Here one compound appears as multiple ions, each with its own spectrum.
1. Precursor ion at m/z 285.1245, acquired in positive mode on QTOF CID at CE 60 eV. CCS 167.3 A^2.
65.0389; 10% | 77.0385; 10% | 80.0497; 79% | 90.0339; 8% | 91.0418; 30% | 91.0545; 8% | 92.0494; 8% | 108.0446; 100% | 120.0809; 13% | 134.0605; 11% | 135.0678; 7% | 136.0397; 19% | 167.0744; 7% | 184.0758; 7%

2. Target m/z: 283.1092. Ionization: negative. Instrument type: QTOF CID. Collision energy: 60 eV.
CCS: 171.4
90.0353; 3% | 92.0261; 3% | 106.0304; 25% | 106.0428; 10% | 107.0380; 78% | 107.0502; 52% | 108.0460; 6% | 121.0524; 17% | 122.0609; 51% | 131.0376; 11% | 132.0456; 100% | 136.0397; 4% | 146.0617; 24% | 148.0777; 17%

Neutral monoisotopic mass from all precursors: 284.1172 from 285.1245 as [M+H]+, 284.1165 from 283.1092 as [M-H]-.
{"formula": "C16H16N2O3", "fragments": "from the [M+H]+ precursor, 136.0397 C7H6NO2+; 120.0809 C8H10N+; 108.0446 C6H6NO+; 91.0418 C6H5N+; 80.0497 C5H6N+", "smiles": "Cc1ccc2c(c1)OCCN2C(=O)c1c[nH]c(=O)cc1C"}
